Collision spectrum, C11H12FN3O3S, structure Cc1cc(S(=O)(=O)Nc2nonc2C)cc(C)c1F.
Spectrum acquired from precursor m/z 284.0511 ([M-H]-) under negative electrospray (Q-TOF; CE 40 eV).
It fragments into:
-----
123.0616 100 "C8H8F-"
187.0234 65 "C8H8FO2S-"
203.0184 15
227.0296 7
139.0554 5
63.9629 2 "O2S-"
-----
